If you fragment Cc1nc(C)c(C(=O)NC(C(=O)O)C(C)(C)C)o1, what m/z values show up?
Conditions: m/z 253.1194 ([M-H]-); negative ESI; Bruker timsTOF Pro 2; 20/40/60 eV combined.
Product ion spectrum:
(253.1198,100.0%) (96.0460,86.0%) (209.1294,12.2%) (82.0308,11.5%) (152.0586,4.3%) (156.0672,3.0%) (124.0396,2.5%) (167.1191,2.1%)
